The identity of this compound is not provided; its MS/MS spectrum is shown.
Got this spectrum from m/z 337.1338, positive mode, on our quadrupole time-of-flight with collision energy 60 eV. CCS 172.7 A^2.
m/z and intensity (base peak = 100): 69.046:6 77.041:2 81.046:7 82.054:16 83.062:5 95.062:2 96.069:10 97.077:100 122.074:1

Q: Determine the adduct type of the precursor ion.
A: [M+H]+
Q: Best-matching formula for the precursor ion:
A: C15H21N4O3S+
Q: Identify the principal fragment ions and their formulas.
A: 97.077 C5H9N2+; 96.069 C5H8N2+; 82.054 C4H6N2+
Q: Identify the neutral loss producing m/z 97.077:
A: C10H12N2O3S
Q: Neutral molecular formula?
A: C15H20N4O3S
Q: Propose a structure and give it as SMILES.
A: COc1ccccc1S(=O)(=O)N1CCN(C)C(c2ncc[nH]2)C1
